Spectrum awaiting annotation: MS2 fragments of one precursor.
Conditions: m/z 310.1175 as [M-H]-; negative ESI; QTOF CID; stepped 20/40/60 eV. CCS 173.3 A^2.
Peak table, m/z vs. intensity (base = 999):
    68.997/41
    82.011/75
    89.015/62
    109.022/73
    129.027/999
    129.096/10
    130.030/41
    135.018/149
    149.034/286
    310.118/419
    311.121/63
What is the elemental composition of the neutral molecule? C15H16F3N3O
Deduced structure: c1cc(C(F)(F)F)nn1CC(=O)NCC(C)c1ccccc1
